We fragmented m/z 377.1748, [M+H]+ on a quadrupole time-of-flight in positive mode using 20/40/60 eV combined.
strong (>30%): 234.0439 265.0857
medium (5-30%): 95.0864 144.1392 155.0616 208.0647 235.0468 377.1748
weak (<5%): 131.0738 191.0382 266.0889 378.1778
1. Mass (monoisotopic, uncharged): 376.1666
2. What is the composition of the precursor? C19H26ClN4O2+
3. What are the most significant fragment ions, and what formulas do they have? 265.0857 C12H14ClN4O+, 234.0439 C11H9ClN3O+, 208.0647 C10H11ClN3+, 191.0382 C10H8ClN2+, 144.1392 C8H18NO+, 95.0864 C7H11+
4. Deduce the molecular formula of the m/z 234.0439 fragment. C11H9ClN3O+
5. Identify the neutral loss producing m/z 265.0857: C7H12O
6. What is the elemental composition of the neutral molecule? C19H25ClN4O2
7. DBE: 9
8. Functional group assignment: alcohol, urea, benzene ring, pyrazole, aryl chloride
9. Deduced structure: Cc1cn(-c2ccccc2Cl)nc1NC(=O)N(C)C1CCC(CO)CC1
